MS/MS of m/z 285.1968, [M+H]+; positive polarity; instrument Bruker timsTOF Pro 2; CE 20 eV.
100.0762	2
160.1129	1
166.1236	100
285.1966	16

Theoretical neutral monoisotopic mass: 284.1889. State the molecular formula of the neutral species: C18H24N2O. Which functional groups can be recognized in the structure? amide, aniline nitrogen, benzene ring. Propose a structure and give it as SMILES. CC(CNC(=O)CC1C=CCC1)N1CCc2ccccc21.
